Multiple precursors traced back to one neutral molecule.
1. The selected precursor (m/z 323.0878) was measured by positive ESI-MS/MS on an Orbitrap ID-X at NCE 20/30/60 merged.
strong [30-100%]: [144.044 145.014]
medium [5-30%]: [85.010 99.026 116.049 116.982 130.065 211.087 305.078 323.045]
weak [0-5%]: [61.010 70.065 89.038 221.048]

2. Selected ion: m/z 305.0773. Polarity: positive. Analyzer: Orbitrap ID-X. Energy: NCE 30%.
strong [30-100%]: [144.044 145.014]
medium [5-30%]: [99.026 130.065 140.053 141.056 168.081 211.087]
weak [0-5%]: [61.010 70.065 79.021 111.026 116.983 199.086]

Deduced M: 322.0805 from 323.0878 as [M+H]+; 322.0806 from 305.0773 as [M+H-H2O]+.
1. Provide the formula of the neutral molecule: C15H18N2O2S2
2. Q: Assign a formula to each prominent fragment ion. from the [M+H-H2O]+ precursor, 211.087 C13H11N2O+, 145.014 C6H9S2+, 144.044 C9H6NO+, 99.026 C5H7S+, 70.065 C4H8N+
3. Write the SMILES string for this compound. O=C(NCC1(O)CSCCSC1)c1cc2ccccc2[nH]1
